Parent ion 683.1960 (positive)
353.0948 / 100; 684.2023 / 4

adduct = [2M+Na]+
formula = C17H18N2O3S
instrument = Bruker timsTOF Pro 2
collision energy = 20 eV
ccs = 236.5
